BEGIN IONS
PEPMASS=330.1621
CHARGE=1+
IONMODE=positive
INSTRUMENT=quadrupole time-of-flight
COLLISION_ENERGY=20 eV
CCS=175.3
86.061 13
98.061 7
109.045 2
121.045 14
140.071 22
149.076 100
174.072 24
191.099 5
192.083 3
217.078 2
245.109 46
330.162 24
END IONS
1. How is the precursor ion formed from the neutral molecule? [M+H]+
2. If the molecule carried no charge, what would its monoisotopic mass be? 329.1540
3. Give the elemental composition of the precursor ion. C18H21FN3O2+
4. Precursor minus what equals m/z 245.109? C4H7NO
5. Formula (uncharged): C18H20FN3O2
6. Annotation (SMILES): O=C1CCCN1CCc1nc(C2(c3ccc(F)cc3)CCC2)no1
